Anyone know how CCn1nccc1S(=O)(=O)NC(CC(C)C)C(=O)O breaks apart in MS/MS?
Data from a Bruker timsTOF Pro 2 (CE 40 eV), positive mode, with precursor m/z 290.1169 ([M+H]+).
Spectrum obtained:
70.0657	215
85.0894	44
99.0014	135
114.9965	70
117.0121	56
130.9913	999
148.0175	37
149.0027	45
157.0072	98
159.0226	56
160.0178	124
174.0334	90
Collision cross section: 164.6
